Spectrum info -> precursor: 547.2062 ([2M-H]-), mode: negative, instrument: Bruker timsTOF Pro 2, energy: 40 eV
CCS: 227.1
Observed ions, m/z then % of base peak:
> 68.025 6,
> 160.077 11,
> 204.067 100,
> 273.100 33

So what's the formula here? C13H14N4O3
In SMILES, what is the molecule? C(Cn1ccnn1)C(=O)NCc1cccc(C(=O)O)c1
Exam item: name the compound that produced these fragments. 3-{[3-(1H-1,2,3-triazol-1-yl)propanamido]methyl}benzoic acid
